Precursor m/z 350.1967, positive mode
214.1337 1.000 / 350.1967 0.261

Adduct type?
[M+H]+
Molecular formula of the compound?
C20H23N5O
What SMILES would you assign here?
c1ccc2[nH]c(N3CCC(COc4ccc(C5CC5)nn4)CC3)nc2c1
MS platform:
Orbitrap ID-X
Energy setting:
20% (normalized)
